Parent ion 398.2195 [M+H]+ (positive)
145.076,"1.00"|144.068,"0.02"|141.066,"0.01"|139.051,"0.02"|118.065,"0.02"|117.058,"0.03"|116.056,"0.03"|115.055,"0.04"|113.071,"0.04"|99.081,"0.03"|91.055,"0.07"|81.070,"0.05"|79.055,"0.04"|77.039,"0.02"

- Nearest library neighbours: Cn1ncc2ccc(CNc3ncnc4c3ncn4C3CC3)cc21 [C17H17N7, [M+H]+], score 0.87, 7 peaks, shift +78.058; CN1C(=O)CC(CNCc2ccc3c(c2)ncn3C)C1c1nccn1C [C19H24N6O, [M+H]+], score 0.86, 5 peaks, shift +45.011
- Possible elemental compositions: C21H27N5O3 (+2.1 ppm), C18H37ClNO4P (-6.7 ppm), C26H27N3O (-8.0 ppm); 55 CHNOPSFCl formulas within 10 ppm
- State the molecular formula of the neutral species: C21H27N5O3
- Which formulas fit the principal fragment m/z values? 145.076 C9H9N2+, 113.071 C5H9N2O+, 91.055 C7H7+, 81.070 C6H9+, 79.055 C6H7+
- Which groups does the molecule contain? amide; benzene ring; pyrazole
- Known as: 1,3-dimethyl-N-[(1-methyl-1H-indazol-6-yl)methyl]-5-[(oxan-2-yl)methoxy]-1H-pyrazole-4-carboxamide
- Top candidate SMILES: Cc1nn(C)c(OCC2CCCCO2)c1C(=O)NCc1ccc2cnn(C)c2c1
- Which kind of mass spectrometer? Bruker timsTOF Pro 2
- Collision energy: 60 eV
- CCS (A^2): 194.3
